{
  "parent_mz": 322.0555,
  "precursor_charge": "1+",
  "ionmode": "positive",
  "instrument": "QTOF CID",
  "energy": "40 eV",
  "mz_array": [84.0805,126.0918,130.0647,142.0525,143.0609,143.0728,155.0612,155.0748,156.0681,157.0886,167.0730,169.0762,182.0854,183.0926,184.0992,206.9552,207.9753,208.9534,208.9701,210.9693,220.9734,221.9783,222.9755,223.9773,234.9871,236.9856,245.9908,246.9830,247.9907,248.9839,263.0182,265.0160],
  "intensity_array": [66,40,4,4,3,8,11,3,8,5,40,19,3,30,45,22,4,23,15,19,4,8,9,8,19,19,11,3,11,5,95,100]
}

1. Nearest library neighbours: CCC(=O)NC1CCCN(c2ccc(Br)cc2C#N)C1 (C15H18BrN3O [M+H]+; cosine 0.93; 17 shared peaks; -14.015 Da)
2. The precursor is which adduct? [M+H]+
3. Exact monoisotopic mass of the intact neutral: 321.0477
4. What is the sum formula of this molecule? C14H16BrN3O
5. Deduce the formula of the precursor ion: C14H17BrN3O+
6. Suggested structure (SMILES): CC(=O)NC1CCCN(c2ccc(Br)cc2C#N)C1
